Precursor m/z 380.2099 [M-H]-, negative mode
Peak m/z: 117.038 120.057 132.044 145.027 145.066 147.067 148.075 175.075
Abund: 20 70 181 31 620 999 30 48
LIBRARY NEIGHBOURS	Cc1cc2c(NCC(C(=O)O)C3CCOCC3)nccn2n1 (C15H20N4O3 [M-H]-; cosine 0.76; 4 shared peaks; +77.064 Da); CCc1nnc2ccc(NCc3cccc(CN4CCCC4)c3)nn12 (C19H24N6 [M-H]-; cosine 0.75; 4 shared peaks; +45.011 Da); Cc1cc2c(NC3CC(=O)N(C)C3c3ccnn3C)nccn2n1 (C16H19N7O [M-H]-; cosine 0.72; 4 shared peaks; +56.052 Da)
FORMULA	C21H27N5O2
PRECURSOR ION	C21H26N5O2-
FRAGMENTS	175.075 C11H11O2-, 147.067 C7H7N4-, 145.066 C10H9O-
SMILES	CCOc1ccc(C2(CNc3ccc4nnc(CC)n4n3)CCOCC2)cc1
INSTRUMENT	Bruker timsTOF Pro 2
COLLISION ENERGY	60 eV
CCS	202.0
